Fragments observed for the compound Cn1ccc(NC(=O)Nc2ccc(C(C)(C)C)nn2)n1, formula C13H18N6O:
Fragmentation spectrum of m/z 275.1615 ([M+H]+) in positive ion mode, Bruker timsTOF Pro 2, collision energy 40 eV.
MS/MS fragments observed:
peak_list = {96.056: (12, "C4H6N3+"), 98.072: (8, "C4H8N3+"), 122.072: 4, 124.051: (100, "C5H6N3O+"), 137.095: 25, 152.119: (71, "C8H14N3+"), 163.074: 5, 178.098: (19, "C9H12N3O+")}
Collision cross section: 167.2
